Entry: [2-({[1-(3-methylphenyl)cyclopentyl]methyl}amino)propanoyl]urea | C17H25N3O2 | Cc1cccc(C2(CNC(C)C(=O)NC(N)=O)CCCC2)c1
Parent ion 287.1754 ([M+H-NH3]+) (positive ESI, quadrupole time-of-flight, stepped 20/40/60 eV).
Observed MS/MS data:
#mz|Rel. Int.
77.0385|9.9
79.0545|10.7
81.0699|8.8
103.0550|6.3
105.0703|100.0
115.0507|4.5
173.1328|13.0
287.1746|8.0
